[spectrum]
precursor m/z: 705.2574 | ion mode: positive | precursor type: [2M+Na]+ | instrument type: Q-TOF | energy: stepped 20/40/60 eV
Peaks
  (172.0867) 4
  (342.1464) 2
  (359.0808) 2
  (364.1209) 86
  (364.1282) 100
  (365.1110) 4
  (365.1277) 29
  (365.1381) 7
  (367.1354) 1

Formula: C16H18F3N3O2
Groups: lactam; aniline nitrogen; benzene ring; trifluoromethyl
Smiles: O=C1CCCc2cc(NC3CCN(CC(F)(F)F)C3=O)ccc2N1
Name: 7-{[2-oxo-1-(2,2,2-trifluoroethyl)pyrrolidin-3-yl]amino}-2,3,4,5-tetrahydro-1H-1-benzazepin-2-one
